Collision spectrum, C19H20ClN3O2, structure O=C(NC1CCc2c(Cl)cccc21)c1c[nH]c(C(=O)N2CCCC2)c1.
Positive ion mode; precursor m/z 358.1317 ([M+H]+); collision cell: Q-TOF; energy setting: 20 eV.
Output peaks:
98.0605; 9 C5H8NO+
151.0313; 23 C9H8Cl+
165.1025; 9 C9H13N2O+
208.1085; 100 C10H14N3O2+
358.1323; 6 C19H21ClN3O2+
